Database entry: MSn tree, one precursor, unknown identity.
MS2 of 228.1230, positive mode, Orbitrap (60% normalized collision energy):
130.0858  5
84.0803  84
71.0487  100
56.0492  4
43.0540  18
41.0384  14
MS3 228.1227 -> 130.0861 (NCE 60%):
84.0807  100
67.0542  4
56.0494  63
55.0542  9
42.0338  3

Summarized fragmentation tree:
C11H18NO4+ -(C5H6O2)-> C6H12NO2+
Question: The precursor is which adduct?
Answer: [M+H]+
Question: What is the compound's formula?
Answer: C11H17NO4
Question: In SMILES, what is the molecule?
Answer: O=C(O)C1CCCCN1C(=O)C1CCCO1
